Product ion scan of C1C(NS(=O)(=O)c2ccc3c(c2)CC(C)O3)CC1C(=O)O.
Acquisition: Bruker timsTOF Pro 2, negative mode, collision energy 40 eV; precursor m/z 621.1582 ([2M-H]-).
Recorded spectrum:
"M/Z","I(rel)"
"197.0278","0.15"
"212.0385","0.28"
"266.0856","0.03"
"310.0753","1.00"
